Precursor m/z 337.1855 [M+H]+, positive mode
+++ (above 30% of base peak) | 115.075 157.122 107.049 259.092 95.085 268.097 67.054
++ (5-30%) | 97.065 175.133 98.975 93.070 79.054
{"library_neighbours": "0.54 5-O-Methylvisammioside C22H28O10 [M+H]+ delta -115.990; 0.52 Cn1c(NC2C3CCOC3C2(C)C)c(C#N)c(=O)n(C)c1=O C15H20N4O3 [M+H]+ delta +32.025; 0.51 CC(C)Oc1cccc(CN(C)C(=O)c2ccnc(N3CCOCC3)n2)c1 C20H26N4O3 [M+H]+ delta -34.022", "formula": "C15H28O8", "fragments": "175.133 C9H19O3+; 157.122 C9H17O2+; 115.075 C6H11O2+; 107.049 C7H7O+; 97.065 C6H9O+; 95.085 C7H11+; 93.070 C7H9+; 67.054 C5H7+", "neutral_losses": "C6H10O5 (an anhydrohexose) to 175.133, C6H12O6 (a hexose) to 157.122", "smiles": "C=CC(CO)C(CCO)CCOC1OC(CO)C(O)C(O)C1O", "instrument": "Orbitrap ID-X", "collision_energy": "merged NCE 20/30/60"}
